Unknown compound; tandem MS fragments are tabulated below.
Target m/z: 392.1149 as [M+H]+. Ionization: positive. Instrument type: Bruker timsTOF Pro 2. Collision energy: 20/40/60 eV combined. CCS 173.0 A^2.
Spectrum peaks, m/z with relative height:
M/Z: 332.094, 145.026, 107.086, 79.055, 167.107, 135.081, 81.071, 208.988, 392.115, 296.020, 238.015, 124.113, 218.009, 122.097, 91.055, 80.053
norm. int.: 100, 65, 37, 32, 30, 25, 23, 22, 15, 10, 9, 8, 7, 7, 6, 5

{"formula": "C17H20F3NO4S", "smiles": "O=S(=O)(c1ccccc1C(F)(F)F)N1C(C(=O)OC)CC2CCCCC21", "name": "methyl 1-[2-(trifluoromethyl)benzenesulfonyl]-octahydro-1H-indole-2-carboxylate"}
